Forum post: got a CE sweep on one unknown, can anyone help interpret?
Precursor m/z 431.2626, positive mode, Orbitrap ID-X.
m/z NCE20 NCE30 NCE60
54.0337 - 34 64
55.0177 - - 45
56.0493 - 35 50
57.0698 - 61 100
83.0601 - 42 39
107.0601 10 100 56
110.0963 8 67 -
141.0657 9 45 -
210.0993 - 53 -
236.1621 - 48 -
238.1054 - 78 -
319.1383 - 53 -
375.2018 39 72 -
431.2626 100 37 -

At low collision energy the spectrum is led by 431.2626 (C19H31N10O2+); at high energy, 57.0698 (C4H9+) takes over.
Q: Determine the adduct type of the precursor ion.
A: [M+H]+
Q: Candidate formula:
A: C19H30N10O2
Q: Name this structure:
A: BTTAA
Q: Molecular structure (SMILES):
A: CC(C)(C)n1cc(CN(Cc2cn(CC(=O)O)nn2)Cc2cn(C(C)(C)C)nn2)nn1
